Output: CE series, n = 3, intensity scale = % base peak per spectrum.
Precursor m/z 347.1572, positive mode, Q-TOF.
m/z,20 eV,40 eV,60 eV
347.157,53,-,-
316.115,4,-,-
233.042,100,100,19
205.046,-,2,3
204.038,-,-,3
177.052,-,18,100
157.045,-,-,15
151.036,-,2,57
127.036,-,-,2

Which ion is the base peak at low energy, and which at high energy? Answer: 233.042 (C13H7F2O2+) and 177.052 (C11H7F2+), respectively.
Fragmented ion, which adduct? [M+H]+. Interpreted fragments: 233.042 C13H7F2O2+, 177.052 C11H7F2+, 157.045 C11H6F+. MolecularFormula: C19H20F2N2O2. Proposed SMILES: CNC1CCN(C(=O)c2ccc(Oc3ccc(F)cc3F)cc2)CC1.
